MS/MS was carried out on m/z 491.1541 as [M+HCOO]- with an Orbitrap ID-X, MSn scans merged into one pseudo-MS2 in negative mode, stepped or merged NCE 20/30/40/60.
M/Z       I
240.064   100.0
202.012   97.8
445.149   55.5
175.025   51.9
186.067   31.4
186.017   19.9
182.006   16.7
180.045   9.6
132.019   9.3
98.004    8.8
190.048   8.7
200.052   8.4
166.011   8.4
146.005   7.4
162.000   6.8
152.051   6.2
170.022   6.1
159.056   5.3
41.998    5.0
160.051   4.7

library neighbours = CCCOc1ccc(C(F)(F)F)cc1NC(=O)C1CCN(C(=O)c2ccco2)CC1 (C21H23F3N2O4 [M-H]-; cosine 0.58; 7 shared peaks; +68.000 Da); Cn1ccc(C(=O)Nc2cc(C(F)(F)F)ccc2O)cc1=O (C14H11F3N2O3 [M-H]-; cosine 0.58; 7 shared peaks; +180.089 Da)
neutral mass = 446.1566
formula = C22H21F3N4O3
precursor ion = C23H22F3N4O5-
diagnostic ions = 41.998 = cyanate
groups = amide; methoxy; benzene ring; piperidine; furan; trifluoromethyl
smiles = COc1ccc(C(F)(F)F)cc1NC(=O)C1CCCN(c2ccc(-c3ccco3)nn2)C1
